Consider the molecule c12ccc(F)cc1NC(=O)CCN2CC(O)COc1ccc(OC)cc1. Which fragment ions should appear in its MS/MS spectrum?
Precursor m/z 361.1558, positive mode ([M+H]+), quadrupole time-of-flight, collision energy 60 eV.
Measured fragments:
m/e;intensity;assignment
77.040;13.4;
110.041;28.0;C6H5FN+
112.056;19.7;C6H7FN+
124.056;17.9;C7H7FN+
125.054;14.5;
137.052;100.0;C7H6FN2+
149.052;17.3;C8H6FN2+
150.059;14.4;C8H7FN2+
151.067;86.1;C8H8FN2+
153.083;21.5;C8H10FN2+
177.083;41.7;C10H10FN2+
Ion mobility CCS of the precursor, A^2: 183.8
